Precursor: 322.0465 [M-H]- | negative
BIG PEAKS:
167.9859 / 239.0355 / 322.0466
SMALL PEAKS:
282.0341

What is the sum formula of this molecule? C13H13ClF3NO3
Structure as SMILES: C1(C(=O)Nc2ccc(OCC(F)(F)F)c(Cl)c2)CCCO1
Which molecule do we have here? N-[3-chloro-4-(2,2,2-trifluoroethoxy)phenyl]oxolane-2-carboxamide
Which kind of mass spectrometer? Bruker timsTOF Pro 2
Energy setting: 20 eV
CCS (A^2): 170.9
